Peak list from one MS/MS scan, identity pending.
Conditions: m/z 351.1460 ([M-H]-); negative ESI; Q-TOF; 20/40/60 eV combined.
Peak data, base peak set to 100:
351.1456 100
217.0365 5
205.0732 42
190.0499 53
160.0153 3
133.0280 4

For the [M-H]- case the neutral comes to 351.1460 + 1.0073 = 352.1533 Da.
A 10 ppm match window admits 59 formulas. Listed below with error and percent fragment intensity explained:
C19H20N4O3 -0.7 ppm, 100%
C18H24O7 +3.0 ppm, 100%
C15H16N10O +6.9 ppm, 100%
NOTE: C19H20N4O3 and C18H24O7 tie on coverage -> reporting C19H20N4O3 (-0.7 ppm, RDBE 12)
What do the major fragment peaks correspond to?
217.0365 C9H5N4O3-, loss of C10H14
205.0732 C9H9N4O2-, loss of C10H10O
Proposed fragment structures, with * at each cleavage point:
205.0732 *Nc1cnc2c(c1)c(=O)n(C)c(=O)n2C
Solution: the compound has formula C19H20N4O3 and SMILES Cn1c(=O)c2cc(NC(=O)CCCc3ccccc3)cnc2n(C)c1=O.
Some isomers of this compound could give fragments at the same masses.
